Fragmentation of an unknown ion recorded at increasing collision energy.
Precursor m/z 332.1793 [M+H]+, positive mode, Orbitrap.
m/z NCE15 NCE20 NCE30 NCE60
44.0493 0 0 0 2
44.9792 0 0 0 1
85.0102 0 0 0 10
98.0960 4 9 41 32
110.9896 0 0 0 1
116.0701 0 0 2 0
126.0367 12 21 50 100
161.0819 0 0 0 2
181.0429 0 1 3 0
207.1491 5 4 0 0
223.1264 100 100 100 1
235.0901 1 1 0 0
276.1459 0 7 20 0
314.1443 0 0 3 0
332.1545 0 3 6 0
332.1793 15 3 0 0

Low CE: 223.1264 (C12H19N2S+) most intense. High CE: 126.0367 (C6H8NS+) most intense.
Fragments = 223.1264 C12H19N2S+; 126.0367 C6H8NS+; 98.0960 C6H12N+
Formula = C18H25N3OS
Smiles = Cc1cc(OCC2CCCN(Cc3sc(C)nc3C)C2)ccn1
Name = 4-({1-[(2,4-dimethyl-1,3-thiazol-5-yl)methyl]piperidin-3-yl}methoxy)-2-methylpyridine
